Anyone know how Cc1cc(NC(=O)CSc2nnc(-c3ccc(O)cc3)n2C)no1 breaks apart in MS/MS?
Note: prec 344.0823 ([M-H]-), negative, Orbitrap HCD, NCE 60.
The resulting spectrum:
57.9754, 60% <CNS-> / 71.9785, 4% / 72.9863, 7% / 118.0298, 53% / 162.0016, 4% / 174.0673, 14% <C9H8N3O-> / 205.0316, 100% <C9H7N3OS-> / 206.0394, 21% <C9H8N3OS->
